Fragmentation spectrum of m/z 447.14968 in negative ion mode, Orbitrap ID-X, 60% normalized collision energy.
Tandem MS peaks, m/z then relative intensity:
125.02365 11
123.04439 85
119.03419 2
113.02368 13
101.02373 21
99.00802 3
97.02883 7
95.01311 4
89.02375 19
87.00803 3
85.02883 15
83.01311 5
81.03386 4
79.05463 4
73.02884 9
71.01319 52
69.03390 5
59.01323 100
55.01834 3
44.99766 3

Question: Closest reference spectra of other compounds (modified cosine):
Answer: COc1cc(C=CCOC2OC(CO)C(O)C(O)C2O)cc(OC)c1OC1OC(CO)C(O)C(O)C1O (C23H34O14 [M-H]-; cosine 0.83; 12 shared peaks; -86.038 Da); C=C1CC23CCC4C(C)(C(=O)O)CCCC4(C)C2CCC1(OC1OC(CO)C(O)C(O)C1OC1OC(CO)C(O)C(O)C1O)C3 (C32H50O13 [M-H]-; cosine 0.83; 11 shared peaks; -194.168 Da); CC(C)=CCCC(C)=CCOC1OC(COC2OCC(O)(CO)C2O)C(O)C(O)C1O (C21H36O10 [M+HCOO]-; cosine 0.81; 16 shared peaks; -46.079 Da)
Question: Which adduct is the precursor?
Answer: [M-H]-
Question: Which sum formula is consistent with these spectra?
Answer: C19H28O12
Question: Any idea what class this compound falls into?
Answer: Organic oxygen compounds / Organooxygen compounds
Question: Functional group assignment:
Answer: phenol; alcohol; glycoside; benzene ring
Question: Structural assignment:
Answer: C1(O)C(COC2OC(CO)C(O)C(O)C2O)OC(Oc2cc(C)cc(O)c2)C(O)C1O
Question: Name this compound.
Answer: Orcinol gentiobioside
Question: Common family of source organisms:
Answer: Hypoxidaceae
